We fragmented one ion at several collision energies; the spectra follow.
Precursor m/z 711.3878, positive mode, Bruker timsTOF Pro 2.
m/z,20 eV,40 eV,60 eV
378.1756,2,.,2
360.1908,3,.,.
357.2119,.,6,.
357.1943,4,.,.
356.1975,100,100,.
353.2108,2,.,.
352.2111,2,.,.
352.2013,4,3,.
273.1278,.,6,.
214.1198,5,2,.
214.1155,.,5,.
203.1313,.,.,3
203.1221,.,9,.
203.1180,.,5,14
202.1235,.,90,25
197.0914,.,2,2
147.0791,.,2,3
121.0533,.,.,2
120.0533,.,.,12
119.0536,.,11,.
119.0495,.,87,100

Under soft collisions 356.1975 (C20H26N3O3+) leads; under hard collisions 119.0495 (C8H7O+) leads.
1. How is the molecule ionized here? [2M+H]+
2. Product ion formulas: 356.1975 C20H26N3O3+; 203.1180 C12H15N2O+; 202.1235 C13H16NO+; 119.0495 C8H7O+
3. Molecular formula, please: C20H25N3O3
4. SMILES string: C(=O)(c1cccc(C)c1)N1CCCCC1c1nnc(C2CCOCC2)o1
